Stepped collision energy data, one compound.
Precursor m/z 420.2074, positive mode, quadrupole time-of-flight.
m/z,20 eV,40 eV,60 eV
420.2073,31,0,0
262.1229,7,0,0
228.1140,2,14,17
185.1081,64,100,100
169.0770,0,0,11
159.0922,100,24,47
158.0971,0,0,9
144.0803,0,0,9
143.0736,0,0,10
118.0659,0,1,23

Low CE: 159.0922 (C10H11N2+) most intense. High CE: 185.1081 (C12H13N2+) most intense.
- Which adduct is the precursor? [M+H]+
- Major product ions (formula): 228.1140 C13H14N3O+, 185.1081 C12H13N2+, 169.0770 C11H9N2+, 159.0922 C10H11N2+
- Molecular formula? C20H29N5O3S
- Annotated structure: CCS(=O)(=O)N1CCC(NC(=O)NC(C)c2cnn(-c3ccccc3)c2C)CC1
